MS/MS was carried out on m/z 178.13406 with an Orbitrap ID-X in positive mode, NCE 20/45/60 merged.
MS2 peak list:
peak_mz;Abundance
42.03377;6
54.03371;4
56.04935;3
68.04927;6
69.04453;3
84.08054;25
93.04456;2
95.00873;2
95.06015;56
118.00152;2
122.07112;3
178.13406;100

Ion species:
[M+H]+
Neutral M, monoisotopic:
177.1266
Which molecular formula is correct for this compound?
C10H15N3
Top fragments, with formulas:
95.06015 C5H7N2+, 84.08054 C5H10N+, 68.04927 C4H6N+, 56.04935 C3H6N+, 54.03371 C3H4N+, 42.03377 C2H4N+
What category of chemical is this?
Organic nitrogen compounds > Organonitrogen compounds > Amines
Proposed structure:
Cc1nccnc1N1CCCCC1
Can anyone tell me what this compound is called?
Modaline
